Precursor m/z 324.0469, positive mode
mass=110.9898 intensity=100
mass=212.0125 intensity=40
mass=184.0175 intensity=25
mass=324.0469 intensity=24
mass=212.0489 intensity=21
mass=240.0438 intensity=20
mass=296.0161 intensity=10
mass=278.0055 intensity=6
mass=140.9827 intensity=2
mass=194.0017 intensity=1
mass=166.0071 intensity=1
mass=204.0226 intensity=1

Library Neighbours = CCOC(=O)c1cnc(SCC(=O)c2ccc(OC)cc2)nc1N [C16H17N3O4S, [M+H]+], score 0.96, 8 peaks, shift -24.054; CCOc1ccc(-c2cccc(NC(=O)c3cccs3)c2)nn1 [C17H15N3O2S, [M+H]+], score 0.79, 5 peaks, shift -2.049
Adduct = [M+H]+
Neutral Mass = 323.0398
Formula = C13H13N3O3S2
Precursor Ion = C13H14N3O3S2+
Fragments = 296.0161 C11H10N3O3S2+, 278.0055 C11H8N3O2S2+, 240.0438 C9H10N3O3S+, 212.0489 C8H10N3O2S+, 212.0125 C7H6N3O3S+, 184.0175 C6H6N3O2S+, 110.9898 C5H3OS+
Neutral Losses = C2H4 (ethylene) to 296.0161; C2H6O (ethanol) to 278.0055
Rdbe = 9
Smiles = CCOC(=O)c1cnc(SCC(=O)c2cccs2)nc1N
Instrument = Orbitrap ID-X
Collision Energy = 30% (normalized)
